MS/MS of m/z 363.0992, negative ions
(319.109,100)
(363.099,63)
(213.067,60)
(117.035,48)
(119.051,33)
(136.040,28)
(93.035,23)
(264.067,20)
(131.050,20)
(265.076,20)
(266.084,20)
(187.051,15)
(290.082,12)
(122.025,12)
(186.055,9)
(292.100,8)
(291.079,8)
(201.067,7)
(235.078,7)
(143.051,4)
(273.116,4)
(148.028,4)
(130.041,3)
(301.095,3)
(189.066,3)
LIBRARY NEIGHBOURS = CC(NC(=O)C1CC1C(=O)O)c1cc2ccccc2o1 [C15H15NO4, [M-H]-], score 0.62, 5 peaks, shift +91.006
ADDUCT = [M-H]-
CANDIDATE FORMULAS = C21H20N2S2 (-0.9 ppm), C20H16N2O5 (+1.5 ppm), C10H22F2N4O4S2 (+3.9 ppm), C13H27ClFO4PS (+6.7 ppm); 132 CHNOPSFCl formulas within 10 ppm
FORMULA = C20H16N2O5
FRAGMENTS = 319.109 C19H15N2O3-, 119.051 C8H7O-, 117.035 C8H5O-
SMILES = c1cccc2c(=O)cc(C(=O)N(Cc3ccc([N+](=O)[O-])cc3)C3CC3)oc12
INSTRUMENT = Bruker timsTOF Pro 2
COLLISION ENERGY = stepped 20/40/60 eV
CCS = 190.6
